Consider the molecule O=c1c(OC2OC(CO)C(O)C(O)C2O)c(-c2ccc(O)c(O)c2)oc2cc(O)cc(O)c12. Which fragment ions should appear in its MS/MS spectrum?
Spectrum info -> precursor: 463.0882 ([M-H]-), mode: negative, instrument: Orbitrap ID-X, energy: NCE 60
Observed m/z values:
strong (>30%): 255.0288 271.0236 300.0262
medium (5-30%): 151.0034 163.0035 243.0290
weak (<5%): 107.0137 108.0215 109.0293 121.0293 148.0164 178.9983 226.0265 227.0342 245.0444 254.0210 301.0341
